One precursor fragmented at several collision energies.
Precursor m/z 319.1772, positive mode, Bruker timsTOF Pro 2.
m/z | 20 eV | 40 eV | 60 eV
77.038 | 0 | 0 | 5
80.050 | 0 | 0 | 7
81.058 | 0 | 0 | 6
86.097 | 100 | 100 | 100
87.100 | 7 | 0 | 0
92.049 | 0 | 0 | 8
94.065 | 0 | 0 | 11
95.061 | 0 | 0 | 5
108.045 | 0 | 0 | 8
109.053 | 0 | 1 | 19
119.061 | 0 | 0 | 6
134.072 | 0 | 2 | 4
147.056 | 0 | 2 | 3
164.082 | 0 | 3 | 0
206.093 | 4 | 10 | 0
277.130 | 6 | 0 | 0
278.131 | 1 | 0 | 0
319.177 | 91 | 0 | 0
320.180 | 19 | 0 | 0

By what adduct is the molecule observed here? [M+H]+. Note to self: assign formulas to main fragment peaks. 206.093 C10H12N3O2+; 94.065 C6H8N+; 86.097 C5H12N+. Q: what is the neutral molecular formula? C16H22N4O3. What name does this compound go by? 2-[methyl(propan-2-yl)amino]-N-{4-[(5-methyl-1,2,4-oxadiazol-3-yl)methoxy]phenyl}acetamide. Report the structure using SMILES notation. c1cc(OCc2noc(C)n2)ccc1NC(=O)CN(C)C(C)C.
